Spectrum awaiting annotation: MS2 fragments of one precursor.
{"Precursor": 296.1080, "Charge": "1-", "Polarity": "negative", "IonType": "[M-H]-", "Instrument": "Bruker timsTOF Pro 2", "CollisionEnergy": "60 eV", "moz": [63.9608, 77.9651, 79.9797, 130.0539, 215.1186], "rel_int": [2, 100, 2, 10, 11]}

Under [M-H]-, neutral M equals 296.1080 + 1.0073 = 297.1153 Da.
Against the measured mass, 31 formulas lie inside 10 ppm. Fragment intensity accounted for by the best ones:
C13H19N3O3S +1.9 ppm, 100%
C10H20FN3O4S -1.9 ppm, 92%
C11H24NO4PS -3.7 ppm, 100%
C12H24ClNO3S -4.3 ppm, 100%
C10H23N3O3S2 -9.4 ppm, 83%
Rather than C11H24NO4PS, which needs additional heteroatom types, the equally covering C13H19N3O3S is selected (+1.9 ppm, RDBE 6).
Fragment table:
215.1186 C13H15N2O-, loss of H3NO2S
130.0539 C8H6N2-, loss of C5H12NO3S
77.9651 NO2S-, loss of C13H18N2O
Everything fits 2,2-dimethyl-N-(1-sulfamoyl-2,3-dihydro-1H-indol-6-yl)propanamide, C13H19N3O3S, SMILES C(C)(C)(C)C(=O)Nc1ccc2c(c1)N(S(N)(=O)=O)CC2.
